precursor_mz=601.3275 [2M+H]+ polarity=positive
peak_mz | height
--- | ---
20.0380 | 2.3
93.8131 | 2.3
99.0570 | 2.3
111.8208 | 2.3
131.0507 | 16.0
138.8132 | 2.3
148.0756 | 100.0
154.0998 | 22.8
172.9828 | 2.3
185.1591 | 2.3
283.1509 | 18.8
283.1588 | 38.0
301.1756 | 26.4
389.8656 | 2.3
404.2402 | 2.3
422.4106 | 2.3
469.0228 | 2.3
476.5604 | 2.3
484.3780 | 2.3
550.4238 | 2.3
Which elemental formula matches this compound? C16H20N4O2
Structure, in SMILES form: CCc1cc(NC(=O)C2NCCOc3ccccc32)nn1C
Which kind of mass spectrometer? Bruker timsTOF Pro 2
Which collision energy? 60 eV
CCS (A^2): 240.0
